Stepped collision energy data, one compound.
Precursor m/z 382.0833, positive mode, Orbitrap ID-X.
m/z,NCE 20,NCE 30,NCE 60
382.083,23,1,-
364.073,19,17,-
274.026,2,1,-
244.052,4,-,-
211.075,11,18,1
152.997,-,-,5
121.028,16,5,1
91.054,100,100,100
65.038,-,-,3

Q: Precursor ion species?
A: [M+H]+
Q: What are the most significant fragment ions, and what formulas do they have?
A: 364.073 C21H15ClNO3+, 211.075 C14H11O2+, 121.028 C7H5O2+, 91.054 C7H7+
Q: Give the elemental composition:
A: C21H16ClNO4
Q: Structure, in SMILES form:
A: O=C(Nc1ccc(Cl)c(C(=O)O)c1)c1ccc(OCc2ccccc2)cc1
